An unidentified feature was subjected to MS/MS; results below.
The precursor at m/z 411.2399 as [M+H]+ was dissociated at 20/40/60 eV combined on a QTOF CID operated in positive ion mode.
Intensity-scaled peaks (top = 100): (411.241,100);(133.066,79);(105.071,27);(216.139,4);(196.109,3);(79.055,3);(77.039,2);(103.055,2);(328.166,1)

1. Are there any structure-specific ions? 77.039 = phenyl
2. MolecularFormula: C23H30N4O3
3. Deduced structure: Cc1cccc(C(=O)N2CCCC(n3ncc(N4CCC(O)CC4)cc3=O)C2)c1C
